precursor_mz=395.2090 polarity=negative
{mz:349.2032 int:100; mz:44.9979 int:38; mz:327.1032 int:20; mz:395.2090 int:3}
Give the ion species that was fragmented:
[M+HCOO]-
Formula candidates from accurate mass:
C21H26N4O (+0.4 ppm), C11H24F2N10O (+1.5 ppm), C13H30N6O3S (+2.2 ppm), C19H31N2O2P (-4.3 ppm), C20H31ClN2O (-4.8 ppm); 16 CHNOPSFCl formulas within 5 ppm
Neutral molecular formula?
C21H26N4O
Annotated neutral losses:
CH2O2 (formic acid from the adduct) to 349.2032
Annotation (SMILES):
O=C(NC1CCc2nc[nH]c2C1)NC1C2CCC1Cc1ccccc1C2
MS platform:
Orbitrap ID-X
Collision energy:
15% (normalized)
